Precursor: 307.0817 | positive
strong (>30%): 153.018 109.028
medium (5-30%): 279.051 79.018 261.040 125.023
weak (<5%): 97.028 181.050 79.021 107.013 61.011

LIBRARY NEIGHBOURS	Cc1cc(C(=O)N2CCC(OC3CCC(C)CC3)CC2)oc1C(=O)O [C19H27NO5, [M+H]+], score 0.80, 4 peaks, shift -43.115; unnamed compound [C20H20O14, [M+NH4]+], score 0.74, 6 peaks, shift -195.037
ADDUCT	[M+H]+
CANDIDATE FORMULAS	C8H20ClN2O6P (-1.1 ppm), C15H14O7 (+1.5 ppm), C16H13ClF2N2 (+2.9 ppm), C11H18F4OS2 (+3.0 ppm), C10H15ClF4N2O2 (-4.6 ppm); 31 CHNOPSFCl formulas within 5 ppm
FORMULA	C15H14O7
FRAGMENTS	279.051 C13H11O7+, 261.040 C13H9O6+, 153.018 C7H5O4+, 109.028 C6H5O2+, 79.018 C5H3O+
GROUPS	ester; ketone; phenol; benzene ring; furan
NAME	Ethyl 5-)2-oxo-2-(2,3,4-trihydroxyphenyl)ethyl(furan-2-carboxylate
SMILES	O=C(OCC)c1ccc(CC(=O)c2ccc(O)c(O)c2O)o1
INSTRUMENT	Orbitrap ID-X
COLLISION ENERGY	NCE 15/20/60 merged
